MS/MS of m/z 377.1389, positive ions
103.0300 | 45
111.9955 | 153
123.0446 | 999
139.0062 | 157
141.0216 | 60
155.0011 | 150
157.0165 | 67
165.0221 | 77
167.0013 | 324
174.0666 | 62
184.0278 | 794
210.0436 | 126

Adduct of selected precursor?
[M+H]+
Assigned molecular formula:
C18H21ClN4O3
What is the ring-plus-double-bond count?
10
Key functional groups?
amide; pyridine; piperidine; furan; aryl chloride
What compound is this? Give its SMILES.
Cc1cc(C)c(C(=O)NC2CCN(c3ncc(C(N)=O)cc3Cl)CC2)o1
Instrument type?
Bruker timsTOF Pro 2
Collision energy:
60 eV
Collision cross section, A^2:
191.9
